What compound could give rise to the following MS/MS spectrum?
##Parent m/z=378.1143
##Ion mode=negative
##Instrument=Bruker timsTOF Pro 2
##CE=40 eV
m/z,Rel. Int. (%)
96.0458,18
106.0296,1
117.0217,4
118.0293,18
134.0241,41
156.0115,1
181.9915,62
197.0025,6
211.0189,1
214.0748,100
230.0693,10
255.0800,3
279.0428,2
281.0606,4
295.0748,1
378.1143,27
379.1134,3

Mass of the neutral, [M-H]- basis: 378.1143 + 1.0073 = 379.1216 Da
Accurate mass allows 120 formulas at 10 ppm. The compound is C17H21N3O5S (+3.7 ppm, 9 rings plus double bonds).
Main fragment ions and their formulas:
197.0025 C7H5N2O3S-, loss of C10H15NO2
181.9915 C7H4NO3S-, loss of C10H16N2O2
118.0293 C7H4NO-, loss of C10H16N2O4S
117.0217 C7H3NO-, loss of C10H17N2O4S
96.0458 C5H6NO-, loss of C12H14N2O4S
Each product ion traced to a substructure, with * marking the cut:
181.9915 *C(=O)Nc1ccc(S(*)(=O)=O)cc1
118.0293 *C(=O)Nc1ccc(*)cc1
117.0217 *C(=O)Nc1ccc(*)cc1
96.0458 *c1oc(C)nc1C
Record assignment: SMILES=Cc1nc(C)c(C(=O)Nc2ccc(S(=O)(=O)N3CCCC(O)C3)cc2)o1; formula=C17H21N3O5S
